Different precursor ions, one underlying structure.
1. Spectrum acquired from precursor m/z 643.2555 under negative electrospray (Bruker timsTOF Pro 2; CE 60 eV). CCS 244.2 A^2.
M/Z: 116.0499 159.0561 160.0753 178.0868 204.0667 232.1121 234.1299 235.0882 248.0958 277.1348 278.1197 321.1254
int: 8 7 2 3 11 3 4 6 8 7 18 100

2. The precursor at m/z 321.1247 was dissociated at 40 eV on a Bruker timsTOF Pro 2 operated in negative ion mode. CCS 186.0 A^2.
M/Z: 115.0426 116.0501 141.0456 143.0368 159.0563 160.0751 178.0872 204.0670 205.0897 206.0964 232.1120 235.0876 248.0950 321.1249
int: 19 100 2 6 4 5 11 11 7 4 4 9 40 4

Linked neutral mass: 322.1314 from 643.2555 as [2M-H]-, 322.1320 from 321.1247 as [M-H]-
Formula: C19H18N2O3
Fragments: from the [M-H]- precursor, 248.0950 C16H12N2O-, 204.0670 C11H10NO3-, 178.0872 C10H12NO2-, 116.0501 C8H6N-, 115.0426 C8H5N-
Smiles: CC(Cc1ccc(NC(=O)c2cc3ccccc3[nH]2)cc1)C(=O)O
Name: 3-[4-(1H-indole-2-amido)phenyl]-2-methylpropanoic acid
